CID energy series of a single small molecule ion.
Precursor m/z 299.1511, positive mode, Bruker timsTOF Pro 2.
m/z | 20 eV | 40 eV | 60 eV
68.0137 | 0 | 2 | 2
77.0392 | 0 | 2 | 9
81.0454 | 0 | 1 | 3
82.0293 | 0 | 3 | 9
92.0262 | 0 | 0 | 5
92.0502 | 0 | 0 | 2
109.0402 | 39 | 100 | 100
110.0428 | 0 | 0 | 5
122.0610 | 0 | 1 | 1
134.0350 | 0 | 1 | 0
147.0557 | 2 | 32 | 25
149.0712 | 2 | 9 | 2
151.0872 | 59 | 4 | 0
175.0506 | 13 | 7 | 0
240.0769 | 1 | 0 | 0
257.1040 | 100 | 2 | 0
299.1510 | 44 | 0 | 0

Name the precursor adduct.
[M+H]+
What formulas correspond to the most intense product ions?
257.1040 C13H13N4O2+, 175.0506 C9H7N2O2+, 147.0557 C8H7N2O+
Neutral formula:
C16H18N4O2
Tentative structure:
COc1ccc(-c2noc(-c3cnn(C(C)C)c3C)n2)cc1
